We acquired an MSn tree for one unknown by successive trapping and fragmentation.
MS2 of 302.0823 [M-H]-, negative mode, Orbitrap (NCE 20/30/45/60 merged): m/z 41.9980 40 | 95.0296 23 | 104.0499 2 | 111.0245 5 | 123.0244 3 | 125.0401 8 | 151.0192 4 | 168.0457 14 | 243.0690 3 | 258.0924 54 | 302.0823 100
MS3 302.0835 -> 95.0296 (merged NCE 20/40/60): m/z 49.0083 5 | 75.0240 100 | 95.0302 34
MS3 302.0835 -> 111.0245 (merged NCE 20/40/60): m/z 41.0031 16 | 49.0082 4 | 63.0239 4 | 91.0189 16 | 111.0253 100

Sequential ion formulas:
C16H13FNO4- -(C10H9NO4)-> C6H4F-
1. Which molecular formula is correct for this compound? C16H14FNO4
2. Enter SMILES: COc1ccc(F)cc1C(=O)NCc1ccc(C(=O)O)cc1
